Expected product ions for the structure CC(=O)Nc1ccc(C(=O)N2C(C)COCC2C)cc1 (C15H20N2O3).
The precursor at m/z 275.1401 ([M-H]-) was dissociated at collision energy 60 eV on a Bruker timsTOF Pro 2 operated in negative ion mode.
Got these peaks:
133.0535 <100> [C8H7NO-]  118.0299 <88> [C7H4NO-]  92.0510 <45> [C6H6N-]  118.0654 <18> [C8H8N-]  91.0436 <18> [C6H5N-]  117.0452 <16> [C7H5N2-]  160.0759 <4> [C10H10NO-]  159.0548 <4> [C9H7N2O-]  187.0848 <2> [C11H11N2O-]
